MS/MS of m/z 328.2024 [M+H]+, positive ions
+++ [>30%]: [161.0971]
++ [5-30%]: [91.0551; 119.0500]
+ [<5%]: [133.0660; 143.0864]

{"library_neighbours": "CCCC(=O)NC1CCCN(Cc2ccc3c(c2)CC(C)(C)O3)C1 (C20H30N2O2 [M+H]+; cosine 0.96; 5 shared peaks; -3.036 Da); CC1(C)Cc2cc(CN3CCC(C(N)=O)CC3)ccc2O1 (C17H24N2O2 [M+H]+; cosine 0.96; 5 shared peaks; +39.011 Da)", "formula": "C19H25N3O2", "fragments": "161.0971 C11H13O+; 143.0864 C11H11+; 119.0500 C8H7O+; 91.0551 C7H7+", "diagnostic_ions": "91.0551 = benzyl/tropylium", "smiles": "C1(NCc2ccc3c(c2)CC(C)(C)O3)CCOC1c1nccn1C", "instrument": "Bruker timsTOF Pro 2", "collision_energy": "40 eV", "ccs": "178.5"}
